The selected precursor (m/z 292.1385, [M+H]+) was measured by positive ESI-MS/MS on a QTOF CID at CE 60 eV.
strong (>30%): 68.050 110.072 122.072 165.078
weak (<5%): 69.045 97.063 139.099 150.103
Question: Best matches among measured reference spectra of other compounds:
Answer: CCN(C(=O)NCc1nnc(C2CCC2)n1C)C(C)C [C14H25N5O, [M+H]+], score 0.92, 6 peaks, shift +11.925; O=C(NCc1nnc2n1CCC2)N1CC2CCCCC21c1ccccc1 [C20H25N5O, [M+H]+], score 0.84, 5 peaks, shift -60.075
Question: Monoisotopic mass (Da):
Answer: 291.1307
Question: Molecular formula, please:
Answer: C11H16F3N5O
Question: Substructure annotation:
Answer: urea, trifluoromethyl
Question: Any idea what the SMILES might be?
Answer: Cn1c(CNC(=O)NCC(F)(F)F)nnc1C1CCC1
